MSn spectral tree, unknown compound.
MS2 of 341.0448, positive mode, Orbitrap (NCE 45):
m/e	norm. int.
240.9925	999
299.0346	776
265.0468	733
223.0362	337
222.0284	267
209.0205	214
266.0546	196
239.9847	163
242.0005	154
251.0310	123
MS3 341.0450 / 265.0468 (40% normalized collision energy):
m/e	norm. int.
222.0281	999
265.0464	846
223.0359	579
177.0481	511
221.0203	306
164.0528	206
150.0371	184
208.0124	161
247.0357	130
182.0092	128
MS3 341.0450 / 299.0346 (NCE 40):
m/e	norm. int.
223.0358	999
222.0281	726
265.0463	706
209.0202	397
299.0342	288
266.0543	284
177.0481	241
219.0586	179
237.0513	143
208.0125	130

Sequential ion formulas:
C14H17N2O2S3+, minus C2H2O gives C12H15N2OS3+
ADDUCT	[M+H]+
FORMULA	C14H16N2O2S3
NAME	1-({5,6-dimethyl-2-[(2-oxopropyl)sulfanyl]thieno[2,3-d]pyrimidin-4-yl}sulfanyl)acetone
SMILES	Cc1sc2nc(SCC(C)=O)nc(SCC(C)=O)c2c1C
